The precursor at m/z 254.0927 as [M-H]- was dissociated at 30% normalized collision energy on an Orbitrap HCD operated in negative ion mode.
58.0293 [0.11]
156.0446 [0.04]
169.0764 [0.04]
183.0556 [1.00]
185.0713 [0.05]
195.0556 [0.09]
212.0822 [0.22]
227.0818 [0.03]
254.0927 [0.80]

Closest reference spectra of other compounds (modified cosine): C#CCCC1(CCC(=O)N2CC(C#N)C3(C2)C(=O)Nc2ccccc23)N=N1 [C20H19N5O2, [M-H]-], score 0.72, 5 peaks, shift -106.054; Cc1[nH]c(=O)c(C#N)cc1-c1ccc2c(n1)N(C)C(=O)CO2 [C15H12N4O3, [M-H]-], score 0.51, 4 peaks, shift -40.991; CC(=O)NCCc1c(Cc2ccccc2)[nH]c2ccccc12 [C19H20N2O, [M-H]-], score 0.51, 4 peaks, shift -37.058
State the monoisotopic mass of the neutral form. 255.1008
Predicted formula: C14H13N3O2
What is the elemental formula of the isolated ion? C14H12N3O2-
Write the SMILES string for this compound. CC(=O)N1CC(C#N)C2(C1)C(=O)Nc1ccccc12
